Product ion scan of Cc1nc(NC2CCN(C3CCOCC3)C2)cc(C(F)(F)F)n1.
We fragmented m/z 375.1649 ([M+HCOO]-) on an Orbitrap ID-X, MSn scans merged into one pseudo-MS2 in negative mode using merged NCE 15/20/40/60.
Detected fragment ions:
# dominant, above 30% of base peak
176.0439, 202.0595, 329.1595
# intermediate, 5-30%
44.9976, 65.0144, 175.0487, 245.1017, 299.1487
# minor, below 5%
149.0330, 216.0749, 243.0860, 271.1172
